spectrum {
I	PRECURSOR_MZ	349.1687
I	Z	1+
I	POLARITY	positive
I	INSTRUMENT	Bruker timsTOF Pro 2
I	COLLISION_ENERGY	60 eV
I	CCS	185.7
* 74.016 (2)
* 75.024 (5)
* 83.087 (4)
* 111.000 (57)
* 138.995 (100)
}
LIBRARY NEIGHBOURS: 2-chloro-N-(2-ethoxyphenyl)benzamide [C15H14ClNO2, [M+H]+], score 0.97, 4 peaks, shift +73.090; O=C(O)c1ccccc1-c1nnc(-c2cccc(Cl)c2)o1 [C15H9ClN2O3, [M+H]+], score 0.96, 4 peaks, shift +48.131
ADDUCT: [M+H]+
NEUTRAL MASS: 348.1605
CANDIDATE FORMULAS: C15H18F2N8 (-2.4 ppm), C19H25ClN2O2 (+2.8 ppm), C25H20N2 (-3.5 ppm), C13H27ClF2N2O4 (-3.8 ppm), C16H26ClF5 (-8.3 ppm); 57 CHNOPSFCl formulas within 10 ppm
FORMULA: C19H25ClN2O2
FRAGMENTS: 138.995 C7H4ClO+, 111.000 C6H4Cl+, 83.087 C6H11+, 75.024 C6H3+
SMILES: C1CCCC(C(=O)NC2CCN(C(=O)c3ccccc3Cl)CC2)C1
NAME: N-[1-(2-chlorobenzoyl)piperidin-4-yl]cyclohexanecarboxamide
